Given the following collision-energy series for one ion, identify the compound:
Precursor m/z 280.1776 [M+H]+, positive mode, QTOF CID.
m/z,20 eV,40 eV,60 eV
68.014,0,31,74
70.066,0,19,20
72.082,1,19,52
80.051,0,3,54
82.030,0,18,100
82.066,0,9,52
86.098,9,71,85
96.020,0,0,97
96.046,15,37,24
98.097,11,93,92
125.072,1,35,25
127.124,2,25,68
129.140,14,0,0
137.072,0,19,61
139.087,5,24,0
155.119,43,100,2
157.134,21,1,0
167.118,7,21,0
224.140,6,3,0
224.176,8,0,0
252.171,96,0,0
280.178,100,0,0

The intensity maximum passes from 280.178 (C13H22N5O2+) at low energy to 82.030 (C4H4NO+) at high energy.
Question: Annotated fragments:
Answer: 167.118 C9H15N2O+, 157.134 C8H17N2O+, 155.119 C8H15N2O+, 139.087 C7H11N2O+, 137.072 C7H9N2O+, 129.140 C7H17N2+, 127.124 C7H15N2+, 125.072 C6H9N2O+
Question: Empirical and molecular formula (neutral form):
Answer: C13H21N5O2
Question: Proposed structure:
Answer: CCCN1CCCN(C(=O)c2cnnn2CC)CC1=O
